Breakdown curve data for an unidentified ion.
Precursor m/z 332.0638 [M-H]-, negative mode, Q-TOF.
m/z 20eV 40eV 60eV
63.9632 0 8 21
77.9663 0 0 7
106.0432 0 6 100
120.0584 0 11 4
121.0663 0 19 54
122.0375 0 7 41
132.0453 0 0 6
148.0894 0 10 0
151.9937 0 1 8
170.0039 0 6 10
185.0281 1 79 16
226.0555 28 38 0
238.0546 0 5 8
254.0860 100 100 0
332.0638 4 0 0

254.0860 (C12H16NO3S-) is most intense at low collision energy but is overtaken by 106.0432 (C7H6O-) at high collision energy.
Fragments	254.0860 C12H16NO3S-, 226.0555 C10H12NO3S-, 185.0281 C8H9O3S-, 170.0039 C7H6O3S-, 121.0663 C8H9O-, 120.0584 C8H8O-, 106.0432 C7H6O-, 63.9632 O2S-
Formula	C13H19NO5S2
Smiles	COc1ccc(S(=O)(=O)NC2CS(=O)(=O)C2(C)C)c(C)c1
